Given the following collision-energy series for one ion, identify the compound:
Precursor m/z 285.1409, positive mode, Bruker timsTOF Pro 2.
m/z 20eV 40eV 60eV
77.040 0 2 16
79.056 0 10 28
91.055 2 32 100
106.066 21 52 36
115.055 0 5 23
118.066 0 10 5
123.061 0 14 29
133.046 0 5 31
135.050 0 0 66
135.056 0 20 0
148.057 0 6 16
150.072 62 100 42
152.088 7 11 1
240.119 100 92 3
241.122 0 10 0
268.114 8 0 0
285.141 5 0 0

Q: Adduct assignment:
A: [M+H]+
Q: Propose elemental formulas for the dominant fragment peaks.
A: 240.119 C16H15FN+, 152.088 C9H11FN+, 150.072 C9H9FN+, 148.057 C9H7FN+, 135.050 C8H6FN+, 133.046 C9H6F+, 123.061 C8H8F+
Q: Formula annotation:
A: C17H17FN2O
Q: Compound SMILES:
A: NC(C(=O)N1CCc2c(F)cccc2C1)c1ccccc1
